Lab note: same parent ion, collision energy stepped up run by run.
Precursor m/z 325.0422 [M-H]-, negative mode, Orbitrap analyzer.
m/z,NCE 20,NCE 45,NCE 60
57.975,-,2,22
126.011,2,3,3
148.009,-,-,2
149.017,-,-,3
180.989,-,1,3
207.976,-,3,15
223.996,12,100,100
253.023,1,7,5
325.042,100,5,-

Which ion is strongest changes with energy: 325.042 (C12H13N4O3S2-) at the low end, 223.996 (C8H6N3OS2-) at the high end.
fragments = 223.996 C8H6N3OS2-; 207.976 C8H4N2OS2-
formula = C12H14N4O3S2
smiles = CCOC(=O)N1CCc2c(sc3[nH]c(=S)n(N)c(=O)c23)C1
